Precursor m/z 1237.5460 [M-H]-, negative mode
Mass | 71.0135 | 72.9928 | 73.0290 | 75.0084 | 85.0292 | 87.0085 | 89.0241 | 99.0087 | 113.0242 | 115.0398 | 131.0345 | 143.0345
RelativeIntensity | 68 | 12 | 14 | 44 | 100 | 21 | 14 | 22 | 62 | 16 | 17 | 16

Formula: C57H90O29
Fragments: 113.0242 C5H5O3-; 85.0292 C4H5O2-; 71.0135 C3H3O2-
Class: Lipids and lipid-like molecules > Prenol lipids > Terpene glycosides
Smiles: CC1OC(OC2C(OC(=O)C34CCC(C)(C)CC3C3=CCC5C6(C)CC(O)C(OC7OC(C(=O)O)C(O)C(O)C7O)C(C)(CO)C6C(O)CC5(C)C3(C)CC4O)OC(CO)C2O)C(O)C(O)C1OC1OCC(O)C(OC2OCC(O)(CO)C2O)C1O
Instrument: Orbitrap ID-X
Collision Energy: NCE 60
